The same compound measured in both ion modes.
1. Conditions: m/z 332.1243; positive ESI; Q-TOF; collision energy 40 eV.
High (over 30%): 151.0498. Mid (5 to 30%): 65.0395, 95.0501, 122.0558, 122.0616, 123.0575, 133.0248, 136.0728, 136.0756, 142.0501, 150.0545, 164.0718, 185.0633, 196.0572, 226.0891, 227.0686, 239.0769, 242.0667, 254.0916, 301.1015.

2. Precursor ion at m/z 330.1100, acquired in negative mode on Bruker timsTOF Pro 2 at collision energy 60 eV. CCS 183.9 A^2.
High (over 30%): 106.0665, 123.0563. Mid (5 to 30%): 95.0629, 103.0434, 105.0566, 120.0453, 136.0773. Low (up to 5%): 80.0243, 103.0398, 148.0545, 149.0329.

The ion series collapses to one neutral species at 331.1170 from 332.1243 as [M+H]+; 331.1173 from 330.1100 as [M-H]-.
Formula	C16H17N3O5
Fragments	from the [M+H]+ precursor, 254.0916 C14H12N3O2+, 151.0498 C7H7N2O2+, 150.0545 C8H8NO2+, 136.0756 C8H10NO+, 95.0501 C6H7O+
Smiles	c1(C)n[nH]c(=O)c(C(=O)Nc2cc(COC)cc(C(=O)O)c2)c1C
